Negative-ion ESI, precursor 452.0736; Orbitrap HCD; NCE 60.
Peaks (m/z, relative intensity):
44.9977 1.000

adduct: [M+HCOO]-
formula: C17H19BrFN5O
smiles: Cc1nc(-c2cn(CCO)c(-c3ccc(Br)cc3F)n2)n(C(C)C)n1
